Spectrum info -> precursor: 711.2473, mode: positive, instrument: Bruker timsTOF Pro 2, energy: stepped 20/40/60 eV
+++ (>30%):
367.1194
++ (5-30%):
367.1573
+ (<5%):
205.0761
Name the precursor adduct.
[2M+Na]+
MolecularFormula:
C17H20N4O2S
Candidate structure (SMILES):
O=C(CNC(=O)c1ccccn1)NCCc1nc2c(s1)CCCC2
Compound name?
2-[(pyridin-2-yl)formamido]-N-[2-(4,5,6,7-tetrahydro-1,3-benzothiazol-2-yl)ethyl]acetamide
